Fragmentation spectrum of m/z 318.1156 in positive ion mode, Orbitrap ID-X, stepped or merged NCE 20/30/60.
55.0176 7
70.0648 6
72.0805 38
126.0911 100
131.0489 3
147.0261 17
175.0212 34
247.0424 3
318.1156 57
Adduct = [M+H]+
Formula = C17H19NO3S
Fragments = 175.0212 C10H7OS+, 147.0261 C9H7S+, 126.0911 C7H12NO+, 72.0805 C4H10N+, 55.0176 C3H3O+
Smiles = O=C(CCS(=O)(=O)c1ccc2ccccc2c1)N1CCCC1
Name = 2-naphthyl 3-oxo-3-(1-pyrrolidinyl)propyl sulfone
